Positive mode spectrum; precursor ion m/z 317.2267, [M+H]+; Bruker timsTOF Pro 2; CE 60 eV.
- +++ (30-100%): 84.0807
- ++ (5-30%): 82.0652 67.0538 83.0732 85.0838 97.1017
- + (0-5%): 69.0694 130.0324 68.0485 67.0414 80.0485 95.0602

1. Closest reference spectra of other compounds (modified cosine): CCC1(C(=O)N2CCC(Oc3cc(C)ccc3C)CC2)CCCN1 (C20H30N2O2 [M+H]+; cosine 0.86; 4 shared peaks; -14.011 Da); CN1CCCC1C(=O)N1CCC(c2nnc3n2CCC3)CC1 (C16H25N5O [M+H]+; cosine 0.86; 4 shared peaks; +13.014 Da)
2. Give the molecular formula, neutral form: C16H32N2O2S
3. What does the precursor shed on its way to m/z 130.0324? C11H25NO
4. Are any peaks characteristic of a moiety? 84.0807 = tetrahydropyridinium (piperidine type)
5. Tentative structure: CC(C)CS(=O)(=O)N1CCC(NC(C)C2CCCC2)CC1
